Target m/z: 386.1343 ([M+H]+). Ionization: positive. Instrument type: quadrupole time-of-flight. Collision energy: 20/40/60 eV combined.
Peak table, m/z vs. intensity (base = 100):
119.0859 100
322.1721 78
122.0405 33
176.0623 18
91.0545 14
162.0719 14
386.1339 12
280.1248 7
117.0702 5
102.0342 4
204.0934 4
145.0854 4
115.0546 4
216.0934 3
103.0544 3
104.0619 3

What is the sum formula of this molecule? C20H20FN3O2S. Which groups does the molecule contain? benzene ring, aryl fluoride. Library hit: 4-cyclopropyl-3-[(2,5-dimethylphenyl)methanesulfonyl]-5-(2-fluorophenyl)-4H-1,2,4-triazole. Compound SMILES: Cc1ccc(C)c(CS(=O)(=O)c2nnc(-c3ccccc3F)n2C2CC2)c1.
